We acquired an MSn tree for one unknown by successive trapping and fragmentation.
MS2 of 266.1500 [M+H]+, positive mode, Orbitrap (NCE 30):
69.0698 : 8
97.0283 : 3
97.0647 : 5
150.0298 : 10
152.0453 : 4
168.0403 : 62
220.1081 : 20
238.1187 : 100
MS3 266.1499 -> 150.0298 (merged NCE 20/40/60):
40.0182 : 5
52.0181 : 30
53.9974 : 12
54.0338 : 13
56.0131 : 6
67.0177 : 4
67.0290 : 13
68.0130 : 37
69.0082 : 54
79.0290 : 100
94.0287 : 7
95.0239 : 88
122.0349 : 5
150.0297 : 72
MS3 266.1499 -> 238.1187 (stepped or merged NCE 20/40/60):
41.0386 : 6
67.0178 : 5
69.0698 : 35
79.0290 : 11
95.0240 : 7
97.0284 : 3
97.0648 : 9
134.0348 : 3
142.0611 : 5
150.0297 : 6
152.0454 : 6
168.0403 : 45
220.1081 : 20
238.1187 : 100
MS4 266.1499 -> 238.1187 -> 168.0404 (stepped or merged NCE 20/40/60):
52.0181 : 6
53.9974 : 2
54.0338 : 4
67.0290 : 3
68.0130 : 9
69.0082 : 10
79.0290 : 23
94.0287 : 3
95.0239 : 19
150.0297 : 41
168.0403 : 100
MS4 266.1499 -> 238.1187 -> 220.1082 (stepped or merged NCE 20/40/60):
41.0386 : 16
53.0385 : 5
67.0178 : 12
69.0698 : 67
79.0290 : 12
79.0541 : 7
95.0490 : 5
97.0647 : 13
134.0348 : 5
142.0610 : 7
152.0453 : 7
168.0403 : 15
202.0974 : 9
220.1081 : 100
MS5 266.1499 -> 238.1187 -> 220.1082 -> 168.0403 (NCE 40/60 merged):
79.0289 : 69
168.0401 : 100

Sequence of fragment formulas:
C13H20N3O3+ -(C7H16O)-> C6H4N3O2+
C13H20N3O3+ -(C2H4)-> C11H16N3O3+ -(C5H10)-> C6H6N3O3+
C13H20N3O3+ -(C2H4)-> C11H16N3O3+ -(H2O)-> C11H14N3O2+
Question: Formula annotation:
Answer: C13H19N3O3
Question: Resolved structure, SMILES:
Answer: CCOC(=O)c1[nH]nc(NC(=O)C(C)C2CC2)c1C
